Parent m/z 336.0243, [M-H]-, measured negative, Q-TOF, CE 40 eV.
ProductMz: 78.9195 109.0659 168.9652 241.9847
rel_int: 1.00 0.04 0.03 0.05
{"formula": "C15H16BrNO3", "smiles": "O=C(O)CN(Cc1cccc(Br)c1)C(=O)C1CC=CC1"}
